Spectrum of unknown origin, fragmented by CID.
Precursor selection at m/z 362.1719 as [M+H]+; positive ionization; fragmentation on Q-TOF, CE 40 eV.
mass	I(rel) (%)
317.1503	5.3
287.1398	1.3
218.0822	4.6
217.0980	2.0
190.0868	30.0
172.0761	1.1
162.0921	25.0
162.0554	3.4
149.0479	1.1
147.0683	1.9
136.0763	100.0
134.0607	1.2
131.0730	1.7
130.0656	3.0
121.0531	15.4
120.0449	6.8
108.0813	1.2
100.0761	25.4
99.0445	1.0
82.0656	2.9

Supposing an [M+H]+ ion, M works out to 362.1719 - 1.0073 = 361.1646 Da.
Candidates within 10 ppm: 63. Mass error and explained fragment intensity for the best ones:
C18H23N3O5 +2.4 ppm, 99%
C16H25F2N3O2S +3.0 ppm, 98%
C12H24N7O4P +5.2 ppm, 96%
Parsimony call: C18H23N3O5 (+2.4 ppm, RDBE 9) beats C16H25F2N3O2S, which covers the fragments equally but needs more heteroatom kinds.
Can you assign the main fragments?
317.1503 C17H21N2O4+, loss of formamide (or NH3 + CO) (CH3NO)
218.0822 C12H12NO3+, loss of C6H12N2O2
190.0868 C11H12NO2+, loss of C7H12N2O3
162.0921 C10H12NO+, loss of C8H12N2O4
162.0554 C9H8NO2+, loss of C9H16N2O3
136.0763 C8H10NO+, loss of C10H14N2O4
121.0531 C7H7NO+, loss of C11H17N2O4
120.0449 C7H6NO+, loss of C11H18N2O4
100.0761 C5H10NO+, loss of C13H14N2O4
Fragment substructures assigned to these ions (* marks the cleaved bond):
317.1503 *C1(NC(=O)C2CC(=O)N(c3ccccc3OC)C2)CCOCC1
218.0822 *C(=O)C1CC(=O)N(c2ccccc2OC)C1
190.0868 *C1CC(=O)N(c2ccccc2OC)C1
136.0763 *CN(*)c1ccccc1OC
Identified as COc1ccccc1N1CC(C(=O)NC2(C(N)=O)CCOCC2)CC1=O (molecular formula C18H23N3O5).
